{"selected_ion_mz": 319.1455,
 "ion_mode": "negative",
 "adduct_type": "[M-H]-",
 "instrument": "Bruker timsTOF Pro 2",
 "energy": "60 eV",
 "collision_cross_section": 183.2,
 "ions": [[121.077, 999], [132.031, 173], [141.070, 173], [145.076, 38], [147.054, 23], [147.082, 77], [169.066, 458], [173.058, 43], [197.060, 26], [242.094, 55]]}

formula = C20H20N2O2
smiles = Cc1ccnc(C)c1NC(=O)Cc1coc2cc3c(cc12)CCC3
